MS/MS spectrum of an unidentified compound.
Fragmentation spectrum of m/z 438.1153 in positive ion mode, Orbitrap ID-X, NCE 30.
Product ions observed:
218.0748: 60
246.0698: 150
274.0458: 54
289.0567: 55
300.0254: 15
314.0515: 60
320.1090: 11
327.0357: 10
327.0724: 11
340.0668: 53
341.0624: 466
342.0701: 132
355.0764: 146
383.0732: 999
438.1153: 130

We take [M+H]+, so the intact neutral weighs 438.1153 - 1.0073 = 437.1080 Da.
Of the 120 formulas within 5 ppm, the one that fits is C22H20ClN5OS (+0.7 ppm, RDBE 15).
Key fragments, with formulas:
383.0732 C19H16ClN4OS+, loss of C3H5N
355.0764 C18H16ClN4S+, loss of C4H5NO
341.0624 C17H14ClN4S+, loss of C5H7NO
246.0698 C12H12N3OS+, loss of C10H9ClN2
218.0748 C11H12N3S+, loss of C11H9ClN2O
We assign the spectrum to (+)-JQ1 PA, formula C22H20ClN5OS, SMILES C#CCNC(=O)CC1N=C(c2ccc(Cl)cc2)c2c(sc(C)c2C)-n2c(C)nnc21.
